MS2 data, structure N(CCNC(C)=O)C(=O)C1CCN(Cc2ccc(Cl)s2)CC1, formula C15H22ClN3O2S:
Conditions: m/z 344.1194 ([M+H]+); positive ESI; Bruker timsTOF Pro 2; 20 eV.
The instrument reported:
INTENSE (30-100%)	130.972 [C5H4ClS+], 242.041 [C11H13ClNOS+], 344.120 [C15H23ClN3O2S+]
MODERATE (5-30%)	212.140 [C10H18N3O2+], 308.143 [C15H22N3O2S+]
